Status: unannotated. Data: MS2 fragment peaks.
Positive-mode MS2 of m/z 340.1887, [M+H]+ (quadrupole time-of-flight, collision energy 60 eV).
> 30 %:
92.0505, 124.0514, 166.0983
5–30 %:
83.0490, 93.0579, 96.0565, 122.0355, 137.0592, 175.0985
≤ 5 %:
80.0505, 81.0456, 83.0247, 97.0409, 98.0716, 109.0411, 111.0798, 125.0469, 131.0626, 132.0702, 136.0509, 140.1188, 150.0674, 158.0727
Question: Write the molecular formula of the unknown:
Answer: C17H21N7O
Question: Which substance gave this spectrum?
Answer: 3-(1-methyl-3-propyl-1H-pyrazol-5-yl)-1-{1-[(pyridin-4-yl)methyl]-1H-pyrazol-3-yl}urea
Question: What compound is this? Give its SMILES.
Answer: CCCc1cc(NC(=O)Nc2ccn(Cc3ccncc3)n2)n(C)n1
